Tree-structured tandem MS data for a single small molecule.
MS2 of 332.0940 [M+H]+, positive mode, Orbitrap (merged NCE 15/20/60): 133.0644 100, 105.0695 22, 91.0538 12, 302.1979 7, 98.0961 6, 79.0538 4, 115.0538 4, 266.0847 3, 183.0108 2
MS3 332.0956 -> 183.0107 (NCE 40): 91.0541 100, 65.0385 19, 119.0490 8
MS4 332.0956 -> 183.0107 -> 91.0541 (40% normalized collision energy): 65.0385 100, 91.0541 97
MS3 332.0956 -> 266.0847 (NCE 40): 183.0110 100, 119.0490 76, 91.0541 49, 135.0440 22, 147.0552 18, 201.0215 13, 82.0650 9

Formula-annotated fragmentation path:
C17H18NO4S+ -(C9H11NO)-> C8H7O3S+ -(CO3S)-> C7H7+
1. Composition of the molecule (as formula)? C17H17NO4S
2. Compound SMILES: O=C(CC1OCCc2ccccc21)NS(=O)(=O)c1ccccc1
